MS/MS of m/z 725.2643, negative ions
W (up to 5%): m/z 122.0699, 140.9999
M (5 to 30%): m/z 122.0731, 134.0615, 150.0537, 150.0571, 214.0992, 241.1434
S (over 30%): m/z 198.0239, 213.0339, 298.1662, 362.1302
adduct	[2M-H]-
formula	C16H21N5O3S
fragments	213.0339 C8H9N2O3S-; 134.0615 C8H8NO-; 122.0731 C6H8N3-
rdbe	9
groups	amide; tertiary amine; sulfonamide; benzene ring; piperazine; imidazole
smiles	[nH]1ccnc1C1CN(S(=O)(=O)c2ccc(C(=O)NC)cc2)CCN1C
instrument	Bruker timsTOF Pro 2
collision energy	60 eV
ccs	242.5
